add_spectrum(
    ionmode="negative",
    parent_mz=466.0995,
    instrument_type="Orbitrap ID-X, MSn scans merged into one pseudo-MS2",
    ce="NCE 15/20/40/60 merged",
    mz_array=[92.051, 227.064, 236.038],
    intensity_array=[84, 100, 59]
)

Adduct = [M+Cl]-
Neutral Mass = 431.1304
Formula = C24H21N3O3S
Smiles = COc1ccccc1NC(=O)CC1SC(=Nc2ccccc2)N(c2ccccc2)C1=O
